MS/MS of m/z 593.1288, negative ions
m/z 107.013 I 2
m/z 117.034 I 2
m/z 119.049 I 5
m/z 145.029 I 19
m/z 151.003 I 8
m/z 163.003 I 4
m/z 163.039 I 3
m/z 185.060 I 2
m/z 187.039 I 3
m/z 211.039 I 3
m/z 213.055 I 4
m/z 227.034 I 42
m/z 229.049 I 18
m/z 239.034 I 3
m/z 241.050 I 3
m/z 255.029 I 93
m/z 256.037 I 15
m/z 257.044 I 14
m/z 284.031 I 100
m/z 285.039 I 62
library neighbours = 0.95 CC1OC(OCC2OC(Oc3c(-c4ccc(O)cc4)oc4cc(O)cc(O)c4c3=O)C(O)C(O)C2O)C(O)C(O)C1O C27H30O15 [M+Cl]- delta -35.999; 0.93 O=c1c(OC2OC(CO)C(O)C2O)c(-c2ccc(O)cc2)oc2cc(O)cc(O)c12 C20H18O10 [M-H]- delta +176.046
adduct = [M-H]-
candidate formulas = C24H28Cl2F4N6OS (+0.4 ppm), C24H36Cl2F3O5PS (+1.8 ppm), C29H28Cl2N6O2S (-1.8 ppm), C30H26O13 (-2.1 ppm), C19H39Cl2F2N2O6PS2 (+4.8 ppm); 481 CHNOPSFCl formulas within 5 ppm
formula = C30H26O13
fragments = 285.039 C15H9O6-, 284.031 C15H8O6-, 257.044 C14H9O5-, 256.037 C14H8O5-, 255.029 C14H7O5-, 229.049 C13H9O4-, 227.034 C13H7O4-, 145.029 C9H5O2-
class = Flavonoids / Flavonoid glycosides
np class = Shikimates and Phenylpropanoids; Flavonoids; Flavonols
name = Tiliroside
smiles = O=C(C=Cc1ccc(O)cc1)OCC1OC(Oc2c(-c3ccc(O)cc3)oc3cc(O)cc(O)c3c2=O)C(O)C(O)C1O
reported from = Quercus ilex, Phlomoides spectabilis, Pteridium aquilinum, among others
instrument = Orbitrap ID-X
collision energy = NCE 60%
